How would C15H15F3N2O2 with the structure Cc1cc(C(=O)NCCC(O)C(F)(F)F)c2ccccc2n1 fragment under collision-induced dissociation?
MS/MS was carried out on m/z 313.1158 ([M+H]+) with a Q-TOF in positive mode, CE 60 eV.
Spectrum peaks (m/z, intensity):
intense [over 30%]: 143.0737 144.0812 [C10H10N+]. moderate [5 to 30%]: 77.0392 [C3H6FO+] 103.0549 115.0548 117.0579 128.0501 142.0660 157.0889 159.0925 160.0766 170.0952 171.0937. faint [up to 5%]: 118.0654 185.1083 187.0874.
